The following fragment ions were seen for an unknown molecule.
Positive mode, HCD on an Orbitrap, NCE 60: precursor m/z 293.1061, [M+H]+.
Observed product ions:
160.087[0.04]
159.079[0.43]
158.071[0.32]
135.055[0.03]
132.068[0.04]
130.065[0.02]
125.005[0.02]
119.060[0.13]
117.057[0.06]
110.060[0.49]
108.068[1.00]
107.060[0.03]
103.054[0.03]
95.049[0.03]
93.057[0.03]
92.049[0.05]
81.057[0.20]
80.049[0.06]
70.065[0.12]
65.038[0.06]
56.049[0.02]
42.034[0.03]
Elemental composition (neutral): C13H16N4O2S. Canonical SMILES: Cc1ccnc(-n2cc(S(=O)(=O)NC3(C)CC3)cn2)c1.
